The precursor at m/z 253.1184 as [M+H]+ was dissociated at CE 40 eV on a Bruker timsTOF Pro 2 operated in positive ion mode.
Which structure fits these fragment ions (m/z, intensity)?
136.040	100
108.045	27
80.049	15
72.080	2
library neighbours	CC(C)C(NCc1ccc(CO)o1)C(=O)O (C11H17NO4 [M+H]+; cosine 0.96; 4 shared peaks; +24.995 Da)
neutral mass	252.1110
formula	C12H16N2O4
fragments	136.040 C7H6NO2+, 108.045 C6H6NO+, 80.049 C5H6N+
groups	carboxylic acid, amide, pyridine
smiles	C(C(=O)O)N(CCC)C(=O)c1ccc(C)[nH]c1=O
